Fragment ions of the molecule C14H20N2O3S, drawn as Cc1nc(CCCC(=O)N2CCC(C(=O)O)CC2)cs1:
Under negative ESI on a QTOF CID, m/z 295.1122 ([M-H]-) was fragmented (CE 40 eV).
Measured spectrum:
High (> 30 %): [128.0708 [C6H10NO2-]]
Mid (5–30 %): [70.9951 / 112.0216 [C5H6NS-] / 140.0539 [C7H10NS-]]
Low (≤ 5 %): [110.0592 [C6H8NO-] / 183.0099]
CCS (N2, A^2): 186.1
